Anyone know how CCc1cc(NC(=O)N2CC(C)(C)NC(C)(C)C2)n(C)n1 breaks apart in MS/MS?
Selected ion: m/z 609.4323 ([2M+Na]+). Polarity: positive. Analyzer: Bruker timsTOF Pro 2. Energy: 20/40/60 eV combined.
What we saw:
{"mz_array": [316.212,174.067,174.063],
 "intensity_array": [100,2,9],
 "label": ["C15H27N5NaO+","C9H8N3O+","C7H9N3NaO+"]}
CCS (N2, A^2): 251.7
